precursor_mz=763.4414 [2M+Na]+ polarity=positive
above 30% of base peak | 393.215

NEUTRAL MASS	370.2256
FORMULA	C22H30N2O3
INSTRUMENT	Bruker timsTOF Pro 2
COLLISION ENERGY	60 eV
CCS	275.5
